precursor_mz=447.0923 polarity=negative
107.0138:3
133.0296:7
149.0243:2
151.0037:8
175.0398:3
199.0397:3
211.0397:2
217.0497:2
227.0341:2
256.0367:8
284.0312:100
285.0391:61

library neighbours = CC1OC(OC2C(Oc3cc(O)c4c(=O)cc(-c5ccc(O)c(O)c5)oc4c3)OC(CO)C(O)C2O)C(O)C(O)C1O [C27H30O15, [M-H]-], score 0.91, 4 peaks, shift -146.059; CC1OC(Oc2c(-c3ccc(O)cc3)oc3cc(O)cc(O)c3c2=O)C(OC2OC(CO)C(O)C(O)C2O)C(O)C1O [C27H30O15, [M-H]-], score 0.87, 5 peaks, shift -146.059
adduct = [M-H]-
formula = C21H20O11
precursor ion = C21H19O11-
diagnostic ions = 151.0037 = flavonoid A-ring RDA ion (1,3A-)
class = Flavonoids / Flavonoid glycosides
np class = Shikimates and Phenylpropanoids > Flavonoids > Flavones
smiles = O=c1cc(-c2ccc(O)c(O)c2)oc2cc(OC3OC(CO)C(O)C(O)C3O)cc(O)c12
name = Cynaroside
reported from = Cynara cardunculus, Olea europaea, Daucus carota, Sedum sarmentosum, among others
instrument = Orbitrap ID-X
collision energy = NCE 60%
